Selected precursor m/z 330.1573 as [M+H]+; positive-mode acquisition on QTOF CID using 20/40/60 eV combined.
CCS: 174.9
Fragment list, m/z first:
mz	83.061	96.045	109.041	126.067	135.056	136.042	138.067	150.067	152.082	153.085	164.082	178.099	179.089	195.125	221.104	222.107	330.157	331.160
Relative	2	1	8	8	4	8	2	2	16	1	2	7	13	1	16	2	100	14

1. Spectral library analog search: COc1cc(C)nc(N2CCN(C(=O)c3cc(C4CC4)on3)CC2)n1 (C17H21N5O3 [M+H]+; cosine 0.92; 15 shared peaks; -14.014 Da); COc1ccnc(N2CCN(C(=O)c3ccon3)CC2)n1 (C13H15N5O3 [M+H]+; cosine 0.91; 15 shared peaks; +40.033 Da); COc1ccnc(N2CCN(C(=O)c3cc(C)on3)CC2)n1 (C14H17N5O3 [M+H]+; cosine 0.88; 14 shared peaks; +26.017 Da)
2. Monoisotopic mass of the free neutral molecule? 329.1488
3. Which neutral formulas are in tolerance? C16H19N5O3 (+3.7 ppm), C13H29ClNO4P (-6.8 ppm), C14H29Cl2NO3 (-7.4 ppm); 40 CHNOPSFCl formulas within 10 ppm
4. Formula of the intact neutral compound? C16H19N5O3
5. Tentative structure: COc1ccnc(N2CCN(C(=O)c3cc(C4CC4)on3)CC2)n1
